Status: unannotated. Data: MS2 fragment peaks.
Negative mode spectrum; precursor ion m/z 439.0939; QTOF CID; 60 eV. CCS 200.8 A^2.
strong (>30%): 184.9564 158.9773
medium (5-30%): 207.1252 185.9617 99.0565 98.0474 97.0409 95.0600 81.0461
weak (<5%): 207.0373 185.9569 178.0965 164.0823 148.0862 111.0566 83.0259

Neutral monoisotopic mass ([M+HCOO]-): 439.0939 - 44.9982 = 394.0957 Da
At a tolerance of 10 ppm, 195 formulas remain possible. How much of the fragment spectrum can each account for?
C13H19FN4O7S -0.4 ppm, 100%
C9H15F5N8O2S -0.5 ppm, 100%
C14H18ClF3N6S +0.7 ppm, 100%
C18H20Cl2N4O2 -1.6 ppm, 99%
Candidate C18H20Cl2N4O2 preferred (-1.6 ppm, RDBE 10); candidates such as C13H19FN4O7S achieve the same coverage only with more heteroatom kinds.
Major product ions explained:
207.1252 C10H15N4O-, loss of C9H6Cl2O3
184.9564 C8H3Cl2O-, loss of C11H18N4O3
158.9773 C7H5Cl2-, loss of C12H16N4O4
111.0566 C5H7N2O-, loss of C14H14Cl2N2O3
99.0565 C4H7N2O-, loss of C15H14Cl2N2O3
97.0409 C4H5N2O-, loss of C15H16Cl2N2O3
95.0600 C5H7N2-, loss of C14H14Cl2N2O4
81.0461 C4H5N2-, loss of C15H16Cl2N2O4
Solution: N-[(3S,4R)-1-[2-(2,5-dichlorophenyl)acetyl]-4-(1-methyl-1H-pyrazol-5-yl)pyrrolidin-3-yl]acetamide (C18H20Cl2N4O2), SMILES CC(=O)NC1CN(C(=O)Cc2cc(Cl)ccc2Cl)CC1c1ccnn1C.
